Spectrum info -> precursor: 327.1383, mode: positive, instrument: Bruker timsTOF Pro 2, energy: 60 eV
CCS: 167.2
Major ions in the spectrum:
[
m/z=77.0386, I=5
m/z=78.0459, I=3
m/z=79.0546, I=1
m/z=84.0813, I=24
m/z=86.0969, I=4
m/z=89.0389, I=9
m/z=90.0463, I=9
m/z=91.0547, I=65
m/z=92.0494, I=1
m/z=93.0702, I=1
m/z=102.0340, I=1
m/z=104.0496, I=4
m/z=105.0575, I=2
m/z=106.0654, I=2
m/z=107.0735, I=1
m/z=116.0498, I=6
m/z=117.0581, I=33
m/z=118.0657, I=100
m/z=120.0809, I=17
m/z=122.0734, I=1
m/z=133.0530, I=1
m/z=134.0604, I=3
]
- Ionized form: [M+H]+
- Annotated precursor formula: C15H23N2O4S+
- Top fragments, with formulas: 120.0809 C8H10N+, 118.0657 C8H8N+, 117.0581 C8H7N+, 91.0547 C7H7+, 84.0813 C5H10N+
- m/z 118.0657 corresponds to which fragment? C8H8N+
- Which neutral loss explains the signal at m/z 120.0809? C7H13NO4S
- Motif-indicating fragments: 84.0813 = tetrahydropyridinium (piperidine type), 77.0386 = phenyl
- Neutral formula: C15H22N2O4S
- Note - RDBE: 6
- Notes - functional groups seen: ester; methoxy; aniline nitrogen; sulfonamide; benzene ring; piperidine
- Structural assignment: COC(=O)CNc1ccc(C)c(S(=O)(=O)N2CCCCC2)c1
